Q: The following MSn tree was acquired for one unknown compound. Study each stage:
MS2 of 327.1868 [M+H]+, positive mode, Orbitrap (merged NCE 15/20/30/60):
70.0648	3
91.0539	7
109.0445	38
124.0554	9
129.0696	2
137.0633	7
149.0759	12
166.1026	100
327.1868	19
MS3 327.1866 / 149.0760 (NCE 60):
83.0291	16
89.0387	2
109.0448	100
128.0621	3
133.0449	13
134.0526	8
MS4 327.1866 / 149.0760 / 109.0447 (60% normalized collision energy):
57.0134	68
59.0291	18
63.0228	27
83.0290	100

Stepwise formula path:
C20H24FN2O+, minus C10H14N2O gives C10H10F+, minus C3H4 gives C7H6F+
FORMULA	C20H23FN2O
SMILES	c1ccccc1CCCNC(=O)NCC1(c2ccc(F)cc2)CC1
